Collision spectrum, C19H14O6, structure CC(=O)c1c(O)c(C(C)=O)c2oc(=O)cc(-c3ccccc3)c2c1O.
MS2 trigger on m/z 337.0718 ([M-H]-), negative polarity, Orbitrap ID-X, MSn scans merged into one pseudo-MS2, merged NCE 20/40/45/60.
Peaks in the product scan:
65.003	10
83.013	11
151.055	8
167.049	11
179.049	10
207.044	6
208.052	7
209.060	62
211.039	12
235.039	7
253.049	13
277.049	54
279.028	57
295.059	25
321.039	41
337.070	100
